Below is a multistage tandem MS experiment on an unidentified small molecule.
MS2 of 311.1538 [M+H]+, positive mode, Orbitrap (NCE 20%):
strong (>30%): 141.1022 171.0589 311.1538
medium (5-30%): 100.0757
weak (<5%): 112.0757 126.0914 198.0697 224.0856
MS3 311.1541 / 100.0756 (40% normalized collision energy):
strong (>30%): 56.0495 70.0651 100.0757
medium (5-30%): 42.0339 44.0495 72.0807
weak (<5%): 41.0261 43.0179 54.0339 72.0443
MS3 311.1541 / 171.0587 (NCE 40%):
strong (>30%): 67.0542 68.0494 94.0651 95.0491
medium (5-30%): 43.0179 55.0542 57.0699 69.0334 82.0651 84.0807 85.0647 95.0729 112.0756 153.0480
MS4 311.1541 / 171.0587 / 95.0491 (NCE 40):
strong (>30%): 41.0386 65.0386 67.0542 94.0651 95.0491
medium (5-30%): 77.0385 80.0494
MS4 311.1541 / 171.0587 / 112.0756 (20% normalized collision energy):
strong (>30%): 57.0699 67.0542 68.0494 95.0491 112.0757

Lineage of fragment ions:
C14H23N4O2S+, minus C9H13N3OS gives C5H10NO+
C14H23N4O2S+, minus C7H12N2O gives C7H11N2OS+, minus CH4N2S gives C6H7O+
C14H23N4O2S+, minus C7H12N2O gives C7H11N2OS+, minus CHNS gives C6H10NO+
Molecular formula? C14H22N4O2S. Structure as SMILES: C1CC(c2nsc(N3CC(N4CCOCC4)C3)n2)CCO1.
